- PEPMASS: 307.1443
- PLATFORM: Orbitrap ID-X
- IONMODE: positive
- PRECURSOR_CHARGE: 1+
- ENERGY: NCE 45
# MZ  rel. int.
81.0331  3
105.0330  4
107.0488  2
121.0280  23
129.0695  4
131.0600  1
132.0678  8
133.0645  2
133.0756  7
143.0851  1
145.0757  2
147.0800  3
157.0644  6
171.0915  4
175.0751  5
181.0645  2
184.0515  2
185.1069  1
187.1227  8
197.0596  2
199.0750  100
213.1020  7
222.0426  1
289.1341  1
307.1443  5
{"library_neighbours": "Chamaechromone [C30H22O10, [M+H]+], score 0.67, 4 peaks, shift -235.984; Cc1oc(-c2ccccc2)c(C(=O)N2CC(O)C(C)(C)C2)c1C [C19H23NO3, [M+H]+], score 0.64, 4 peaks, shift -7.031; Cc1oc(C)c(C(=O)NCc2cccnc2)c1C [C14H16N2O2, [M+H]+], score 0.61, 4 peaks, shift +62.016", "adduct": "[M+H]+", "candidate_formulas": "C19H18N2O2 (+0.6 ppm), C13H23ClF4O (-1.1 ppm), C9H16F2N8O2 (+1.9 ppm), C16H22ClF3 (+2.6 ppm), C17H23O3P (-4.8 ppm); 18 CHNOPSFCl formulas within 5 ppm", "formula": "C19H18N2O2", "fragments": "199.0750 C13H11O2+, 187.1227 C12H15N2+, 121.0280 C7H5O2+", "smiles": "c1cccc(NC2=C3C(=O)c4ccccc4OC3CCC2)c1N"}
